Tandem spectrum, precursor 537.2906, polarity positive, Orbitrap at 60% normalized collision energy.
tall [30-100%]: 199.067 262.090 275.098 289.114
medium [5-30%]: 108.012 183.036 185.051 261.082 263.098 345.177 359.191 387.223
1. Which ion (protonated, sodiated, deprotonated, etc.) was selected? [M]+
2. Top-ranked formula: C36H42O2P+
3. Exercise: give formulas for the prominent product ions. 345.177 C24H26P+; 289.114 C20H18P+; 275.098 C19H16P+; 263.098 C18H16P+; 262.090 C18H15P+; 199.067 C13H12P+; 185.051 C12H10P+; 183.036 C12H8P+
4. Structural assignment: CC1=C(C)C(=O)C(CCCCCCCCCC[P+](c2ccccc2)(c2ccccc2)c2ccccc2)=CC1=O
5. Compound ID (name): SKQ-1 ion
